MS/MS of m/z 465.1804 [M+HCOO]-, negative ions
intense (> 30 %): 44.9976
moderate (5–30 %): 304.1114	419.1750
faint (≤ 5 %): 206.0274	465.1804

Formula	C20H28N4O4S
Fragments	419.1750 C20H27N4O4S-; 304.1114 C15H18N3O2S-
Smiles	COCCCNC(=O)NC1CCN(C2=NS(=O)(=O)C(c3ccccc3)=C2C)CC1
Name	1-(3-METHOXYPROPYL)-3-[1-(4-METHYL-1,1-DIOXIDO-5-PHENYL-3-ISOTHIAZOLYL)-4-PIPERIDINYL]UREA
Instrument	Orbitrap ID-X
Collision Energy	NCE 20%
